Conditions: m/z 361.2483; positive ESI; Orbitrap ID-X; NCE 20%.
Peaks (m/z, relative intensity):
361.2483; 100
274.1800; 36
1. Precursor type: [M+H]+
2. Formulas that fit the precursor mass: C19H34F2N2S (-0.1 ppm), C21H32N2O3 (-0.7 ppm), C16H33ClN6O (+1.6 ppm), C21H35ClF2 (+4.1 ppm); 10 CHNOPSFCl formulas within 5 ppm
3. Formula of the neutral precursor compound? C21H32N2O3
4. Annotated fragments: 274.1800 C17H24NO2+
5. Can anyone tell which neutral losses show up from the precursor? C4H9NO (morpholine) to 274.1800
6. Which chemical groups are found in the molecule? amide, tertiary amine, benzene ring, piperidine, morpholine
7. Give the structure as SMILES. Cc1cc(C)cc(OCC(=O)N2CCCCC2CCN2CCOCC2)c1
